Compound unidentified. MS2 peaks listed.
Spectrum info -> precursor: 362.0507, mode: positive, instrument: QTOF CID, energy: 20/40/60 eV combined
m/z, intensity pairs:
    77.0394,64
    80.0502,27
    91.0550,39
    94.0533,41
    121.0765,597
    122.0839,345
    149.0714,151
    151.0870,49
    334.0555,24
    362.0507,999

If [M+H]+ is correct, the neutral compound is 362.0507 - 1.0073 = 361.0434 Da.
Allowing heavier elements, C16H16BrN3O2 fits at +2.3 ppm (RDBE 10).
Fragment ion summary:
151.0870 C8H11N2O+, loss of C8H6BrNO
149.0714 C8H9N2O+, loss of C8H8BrNO
122.0839 C7H10N2+, loss of C9H7BrNO2
121.0765 C7H9N2+, loss of C9H8BrNO2
94.0533 C5H6N2+, loss of C11H11BrNO2
91.0550 C7H7+, loss of C9H10BrN3O2
77.0394 C6H5+, loss of C10H12BrN3O2; phenyl
Result: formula C16H16BrN3O2, SMILES CCc1nnc(C)cc1C(=O)N1CCOc2c(Br)cccc21
Alternative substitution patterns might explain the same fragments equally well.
